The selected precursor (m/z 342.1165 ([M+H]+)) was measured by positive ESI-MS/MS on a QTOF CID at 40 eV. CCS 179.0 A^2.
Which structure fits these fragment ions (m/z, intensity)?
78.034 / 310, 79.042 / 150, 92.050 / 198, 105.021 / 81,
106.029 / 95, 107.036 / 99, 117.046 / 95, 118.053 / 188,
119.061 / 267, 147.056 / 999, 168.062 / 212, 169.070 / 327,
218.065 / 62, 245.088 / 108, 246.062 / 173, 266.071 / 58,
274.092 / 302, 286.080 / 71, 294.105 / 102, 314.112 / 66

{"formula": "C17H13F2N5O", "smiles": "c1c(F)c(F)cc2c1CCCN2C(=O)c1cncc(-n2ccnn2)c1", "name": "6,7-difluoro-1-[5-(1H-1,2,3-triazol-1-yl)pyridine-3-carbonyl]-1,2,3,4-tetrahydroquinoline"}
